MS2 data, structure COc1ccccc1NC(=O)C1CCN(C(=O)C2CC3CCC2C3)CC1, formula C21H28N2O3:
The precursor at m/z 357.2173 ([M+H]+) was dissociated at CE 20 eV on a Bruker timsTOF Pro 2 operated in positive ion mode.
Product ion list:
95.0857 83 C7H11+
112.0761 582 C6H10NO+
123.0811 66 C8H11O+
234.1494 62 C14H20NO2+
235.1451 798 C13H19N2O2+
357.2180 999 C21H29N2O3+
